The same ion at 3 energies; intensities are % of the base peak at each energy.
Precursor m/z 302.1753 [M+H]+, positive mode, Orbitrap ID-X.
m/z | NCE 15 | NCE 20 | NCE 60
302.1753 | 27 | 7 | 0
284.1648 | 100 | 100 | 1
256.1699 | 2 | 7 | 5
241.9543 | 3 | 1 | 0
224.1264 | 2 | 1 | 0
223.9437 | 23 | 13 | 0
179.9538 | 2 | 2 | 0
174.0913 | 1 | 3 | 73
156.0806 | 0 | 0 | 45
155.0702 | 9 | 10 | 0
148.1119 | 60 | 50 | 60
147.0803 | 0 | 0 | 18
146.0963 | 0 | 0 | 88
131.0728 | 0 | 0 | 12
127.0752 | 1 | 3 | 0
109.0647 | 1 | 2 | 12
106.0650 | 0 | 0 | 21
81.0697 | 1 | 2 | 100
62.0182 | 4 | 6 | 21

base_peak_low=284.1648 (C18H22NO2+); base_peak_high=81.0697 (C6H9+)
Assign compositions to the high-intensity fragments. 284.1648 C18H22NO2+, 174.0913 C11H12NO+, 156.0806 C11H10N+, 155.0702 C8H11O3+, 148.1119 C10H14N+, 146.0963 C10H12N+, 131.0728 C9H9N+, 109.0647 C7H9O+
Based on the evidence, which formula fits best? C18H23NO3
SMILES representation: O=C(O)C1CCCCC1C(=O)Nc1cccc2c1CCCC2
